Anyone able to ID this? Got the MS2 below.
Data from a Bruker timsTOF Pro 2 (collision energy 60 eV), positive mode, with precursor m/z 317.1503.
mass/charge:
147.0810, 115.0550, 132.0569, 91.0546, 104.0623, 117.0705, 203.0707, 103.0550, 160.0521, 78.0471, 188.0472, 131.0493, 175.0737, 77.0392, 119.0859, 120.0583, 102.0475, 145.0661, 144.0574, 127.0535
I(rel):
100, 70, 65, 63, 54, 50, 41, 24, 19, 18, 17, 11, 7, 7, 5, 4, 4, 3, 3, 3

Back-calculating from [M+H]+, 317.1503 - 1.0073 yields a neutral mass of 316.1430 Da.
Exam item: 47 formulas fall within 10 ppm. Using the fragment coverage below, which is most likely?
C17H20N2O4 +2.3 ppm, 100%
C11H21N6O3P +5.5 ppm, 99%
C17H20F4O -6.3 ppm, 100%
Both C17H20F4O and C17H20N2O4 rationalize the MS/MS pattern to the same extent, and the correct formula is C17H20N2O4 (+2.3 ppm, RDBE 9).
Major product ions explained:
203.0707 C12H11O3+, loss of C5H10N2O
160.0521 C10H8O2+, loss of C7H13N2O2
147.0810 C10H11O+, loss of C7H10N2O3
132.0569 C9H8O+, loss of C8H13N2O3
131.0493 C9H7O+, loss of C8H14N2O3
117.0705 C9H9+, loss of C8H12N2O4
115.0550 C9H7+, loss of C8H14N2O4
Taken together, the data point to COc1cc(C)cc2c(C)c(C(=O)N3CC(=O)NC(C)C3)oc12 (C17H20N2O4).
